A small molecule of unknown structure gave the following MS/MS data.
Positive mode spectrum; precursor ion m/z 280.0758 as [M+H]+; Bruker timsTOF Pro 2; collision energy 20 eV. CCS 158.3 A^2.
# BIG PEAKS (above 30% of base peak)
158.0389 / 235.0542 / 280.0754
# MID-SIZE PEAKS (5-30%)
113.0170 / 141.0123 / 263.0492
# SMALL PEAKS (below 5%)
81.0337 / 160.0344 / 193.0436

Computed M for [M+H]+: 280.0758 - 1.0073 = 279.0685
Q: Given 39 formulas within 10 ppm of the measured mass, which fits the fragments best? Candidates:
C8H16ClF2NO5 +0.1 ppm, 86%
C6H12F3N3O6 +2.5 ppm, 81%
C12H13N3O3S +2.7 ppm, 100%
C12H13N3O3S accounts for the largest share of fragment intensity and is selected (+2.7 ppm, RDBE 8).
Major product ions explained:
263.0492 C12H11N2O3S+, loss of ammonia (H3N)
235.0542 C11H11N2O2S+, loss of formamide (or NH3 + CO) (CH3NO)
193.0436 C9H9N2OS+, loss of C3H5NO2
158.0389 C5H8N3OS+, loss of C7H6O2
141.0123 C5H5N2OS+, loss of C7H9NO2
113.0170 C4H5N2S+, loss of C8H9NO3
Parts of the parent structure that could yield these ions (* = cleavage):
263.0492 *C(=O)Cc1csc(NC(=O)CCc2ccco2)n1
235.0542 *Cc1csc(NC(=O)CCc2ccco2)n1
158.0389 *Nc1nc(CC(N)=O)cs1
141.0123 *c1nc(CC(N)=O)cs1
Confirmed: NC(=O)Cc1csc(NC(=O)CCc2ccco2)n1 (C12H13N3O3S).
